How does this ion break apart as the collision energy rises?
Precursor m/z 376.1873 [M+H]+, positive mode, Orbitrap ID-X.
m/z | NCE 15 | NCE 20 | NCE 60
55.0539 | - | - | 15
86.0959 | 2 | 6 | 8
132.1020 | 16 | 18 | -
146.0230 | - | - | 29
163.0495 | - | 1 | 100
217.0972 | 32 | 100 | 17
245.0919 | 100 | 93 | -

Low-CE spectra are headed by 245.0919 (C13H13N2O3+); high-CE spectra are headed by 163.0495 (C8H7N2O2+).
FORMULA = C19H25N3O5
SMILES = CCC(C)C(NC(=O)C(C(C)C)n1c(=O)[nH]c2ccccc2c1=O)C(=O)O
NAME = EiM07-17671
